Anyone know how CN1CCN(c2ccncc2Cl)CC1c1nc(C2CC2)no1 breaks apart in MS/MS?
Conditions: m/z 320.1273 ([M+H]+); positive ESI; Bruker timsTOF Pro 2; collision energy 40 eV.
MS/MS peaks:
M, 5–30 %: m/z 127.0186 / 155.0375 [C7H8ClN2+] / 167.0377 [C8H8ClN2+] / 174.1029 [C10H12N3+]
S, > 30 %: m/z 82.0657 [C5H8N+] / 129.0216 [C5H6ClN2+] / 141.0217 [C6H6ClN2+] / 210.0796 [C10H13ClN3+]
CCS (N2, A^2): 171.3
